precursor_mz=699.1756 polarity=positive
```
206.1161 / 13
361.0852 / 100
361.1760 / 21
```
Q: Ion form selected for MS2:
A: [2M+Na]+
Q: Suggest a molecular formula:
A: C15H18N2O5S
Q: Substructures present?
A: carboxylic acid, amide, sulfonamide, benzene ring, piperidine
Q: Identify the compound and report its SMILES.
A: O=C(O)c1ccc(S(=O)(=O)NCC(=O)N2CCC3CC3C2)cc1
Q: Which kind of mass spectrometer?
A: Bruker timsTOF Pro 2
Q: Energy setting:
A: 40 eV
Q: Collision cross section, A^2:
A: 267.2
